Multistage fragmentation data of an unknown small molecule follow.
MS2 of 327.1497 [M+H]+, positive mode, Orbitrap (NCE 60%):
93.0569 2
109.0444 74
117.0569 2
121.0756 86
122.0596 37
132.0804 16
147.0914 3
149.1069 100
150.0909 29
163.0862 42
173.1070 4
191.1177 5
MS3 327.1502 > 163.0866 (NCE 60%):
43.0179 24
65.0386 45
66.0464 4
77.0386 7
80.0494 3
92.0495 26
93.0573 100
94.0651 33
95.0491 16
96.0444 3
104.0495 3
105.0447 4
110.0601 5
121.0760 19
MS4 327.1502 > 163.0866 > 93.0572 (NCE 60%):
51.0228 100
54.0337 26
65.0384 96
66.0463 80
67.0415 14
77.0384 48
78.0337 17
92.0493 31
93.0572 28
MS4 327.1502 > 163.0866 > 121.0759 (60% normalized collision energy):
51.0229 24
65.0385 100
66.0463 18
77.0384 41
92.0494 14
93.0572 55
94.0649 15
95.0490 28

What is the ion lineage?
C19H20FN2O2+ -(C10H9FO)-> C9H11N2O+ -(C3H4NO)-> C6H7N+
C19H20FN2O2+ -(C10H9FO)-> C9H11N2O+ -(C2H2O)-> C7H9N2+
1. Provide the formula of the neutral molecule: C19H19FN2O2
2. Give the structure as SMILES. CC(=O)Nc1cccc2c1CCCN2C(=O)Cc1cccc(F)c1
